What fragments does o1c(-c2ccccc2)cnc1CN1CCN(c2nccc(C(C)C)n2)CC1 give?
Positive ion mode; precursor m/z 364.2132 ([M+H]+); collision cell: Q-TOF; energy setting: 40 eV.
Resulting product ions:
30-100%: 103.054; 164.119; 190.135; 219.161; 158.061 | 5-30%: 138.103; 82.065; 188.118; 149.095 | 0-5%: 204.137; 175.111
Ion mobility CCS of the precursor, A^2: 201.7
